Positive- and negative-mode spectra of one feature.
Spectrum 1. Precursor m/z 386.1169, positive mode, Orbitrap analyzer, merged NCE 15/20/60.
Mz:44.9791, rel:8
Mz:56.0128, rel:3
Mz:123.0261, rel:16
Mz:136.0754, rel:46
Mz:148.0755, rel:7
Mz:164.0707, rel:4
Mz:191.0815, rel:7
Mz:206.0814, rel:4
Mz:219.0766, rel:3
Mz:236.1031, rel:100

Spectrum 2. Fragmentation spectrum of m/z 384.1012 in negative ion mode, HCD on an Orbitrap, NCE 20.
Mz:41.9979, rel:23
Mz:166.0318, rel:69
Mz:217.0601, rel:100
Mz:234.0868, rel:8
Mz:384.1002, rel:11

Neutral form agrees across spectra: 385.1096 from 386.1169 as [M+H]+; 385.1085 from 384.1012 as [M-H]-.
formula: C19H19N3O4S
fragments: from the [M+H]+ precursor, 236.1031 C11H14N3O3+, 148.0755 C9H10NO+, 136.0754 C8H10NO+, 123.0261 C7H7S+, 44.9791 CHS+
smiles: COc1cccc(N2CC(=O)N(NC(=O)CSc3ccccc3)CC2=O)c1
